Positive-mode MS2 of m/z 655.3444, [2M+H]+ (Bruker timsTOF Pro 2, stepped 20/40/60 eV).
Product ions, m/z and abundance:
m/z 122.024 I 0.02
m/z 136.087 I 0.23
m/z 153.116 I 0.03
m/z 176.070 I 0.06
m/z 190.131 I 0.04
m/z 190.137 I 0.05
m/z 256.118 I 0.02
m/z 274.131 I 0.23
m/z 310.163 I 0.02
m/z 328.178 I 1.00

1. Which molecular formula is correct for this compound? C17H21N5O2
2. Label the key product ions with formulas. 328.178 C17H22N5O2+; 274.131 C13H16N5O2+; 176.070 C10H10NO2+; 136.087 C7H10N3+
3. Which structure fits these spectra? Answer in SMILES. O=C(NCCc1nnc2n1CCC2)c1ccc(OCC2CC2)nc1
